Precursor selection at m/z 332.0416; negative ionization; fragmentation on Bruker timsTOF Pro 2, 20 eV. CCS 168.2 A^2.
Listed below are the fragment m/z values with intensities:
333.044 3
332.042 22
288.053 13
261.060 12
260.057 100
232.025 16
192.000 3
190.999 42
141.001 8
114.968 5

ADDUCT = [M-H]-
NEUTRAL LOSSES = CO2 (carbon dioxide) to 288.053
FORMULA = C13H13F2NO5S
SMILES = c1(C(=O)N2CCCC2C(=O)O)ccc(S(=O)(=O)C(F)F)cc1
